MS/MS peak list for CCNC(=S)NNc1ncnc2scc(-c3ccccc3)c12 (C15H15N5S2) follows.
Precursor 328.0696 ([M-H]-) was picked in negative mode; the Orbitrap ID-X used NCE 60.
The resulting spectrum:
{"mz": [65.0142, 71.9785, 197.0180, 198.0258, 224.0289, 241.0557, 251.0401], "intensity": [24, 26, 30, 336, 999, 236, 28], "annotation": ["", "CN2S-", "", "", "C12H6N3S-", "C12H9N4S-", ""]}
